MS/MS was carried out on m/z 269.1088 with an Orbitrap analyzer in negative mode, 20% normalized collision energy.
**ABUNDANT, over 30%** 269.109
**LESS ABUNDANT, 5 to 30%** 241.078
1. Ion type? [M-H]-
2. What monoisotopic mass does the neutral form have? 270.1168
3. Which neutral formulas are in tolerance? C19H14N2 (+1.4 ppm), C9H23N2O3PS (-2.3 ppm), C12H24Cl2O2 (+2.7 ppm), C16H15FN2O (-2.8 ppm), C11H18N4O2S (+3.8 ppm); 12 CHNOPSFCl formulas within 5 ppm
4. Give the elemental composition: C16H15FN2O
5. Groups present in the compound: amide; benzene ring; pyridine; aryl fluoride
6. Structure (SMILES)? O=C(Nc1ccncc1)C1(c2ccc(F)cc2)CCC1
7. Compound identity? 1-(4-fluorophenyl)-N-(pyridin-4-yl)cyclobutane-1-carboxamide
